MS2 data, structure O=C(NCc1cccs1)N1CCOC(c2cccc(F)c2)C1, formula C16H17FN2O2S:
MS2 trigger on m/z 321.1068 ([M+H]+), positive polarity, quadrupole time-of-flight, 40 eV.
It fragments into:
strong (>30%): 70.029 97.011
medium (5-30%): 72.045 103.054 109.045 123.061 136.056 137.064 138.072 146.041 147.060 164.087 180.083 182.098 208.078
CCS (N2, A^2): 175.1
